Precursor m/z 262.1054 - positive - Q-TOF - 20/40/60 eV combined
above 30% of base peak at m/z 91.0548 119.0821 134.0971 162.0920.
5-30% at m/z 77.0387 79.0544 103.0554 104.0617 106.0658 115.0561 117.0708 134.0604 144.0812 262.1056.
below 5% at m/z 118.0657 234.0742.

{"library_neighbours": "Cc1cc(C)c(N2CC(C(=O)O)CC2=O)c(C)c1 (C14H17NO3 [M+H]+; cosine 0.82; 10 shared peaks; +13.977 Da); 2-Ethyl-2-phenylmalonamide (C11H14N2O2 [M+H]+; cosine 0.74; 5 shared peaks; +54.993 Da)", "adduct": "[M+H]+", "neutral_mass": "261.0977", "formula": "C12H14F3NO2", "rdbe": "5", "groups": "carbamate, benzene ring, trifluoromethyl", "smiles": "CCc1cccc(C)c1NC(=O)OCC(F)(F)F"}
